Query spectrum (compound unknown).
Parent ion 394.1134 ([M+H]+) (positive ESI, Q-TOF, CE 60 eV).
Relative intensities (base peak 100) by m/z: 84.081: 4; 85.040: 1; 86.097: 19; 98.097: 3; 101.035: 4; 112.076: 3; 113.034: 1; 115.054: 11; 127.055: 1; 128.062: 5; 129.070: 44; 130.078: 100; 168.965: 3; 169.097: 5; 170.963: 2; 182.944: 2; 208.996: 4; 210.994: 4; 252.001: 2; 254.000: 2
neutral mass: 393.1052
formula: C18H24BrN3O2
rdbe: 8
smiles: C1CC(c2ccc(Br)cc2)N(C(=O)NCC(=O)N2CCCCC2)C1
name: 2-(4-bromophenyl)-N-[2-oxo-2-(piperidin-1-yl)ethyl]pyrrolidine-1-carboxamide
